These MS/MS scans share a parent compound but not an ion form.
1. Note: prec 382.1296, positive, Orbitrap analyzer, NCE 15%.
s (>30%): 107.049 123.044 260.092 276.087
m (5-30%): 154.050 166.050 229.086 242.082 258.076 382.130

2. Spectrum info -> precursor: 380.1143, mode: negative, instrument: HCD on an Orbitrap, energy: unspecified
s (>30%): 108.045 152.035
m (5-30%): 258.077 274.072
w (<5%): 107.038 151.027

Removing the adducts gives 381.1223 from 382.1296 as [M+H]+, 381.1216 from 380.1143 as [M-H]-.
formula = C21H19NO6
fragments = from the [M-H]- precursor, 274.072 C14H12NO5-; 258.077 C14H12NO4-; 152.035 C7H6NO3-; 108.045 C6H6NO-
class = Benzene and substituted derivatives / Phenylmethylamines
name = Lavendustin A
smiles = O=C(O)c1cc(N(Cc2ccccc2O)Cc2cc(O)ccc2O)ccc1O
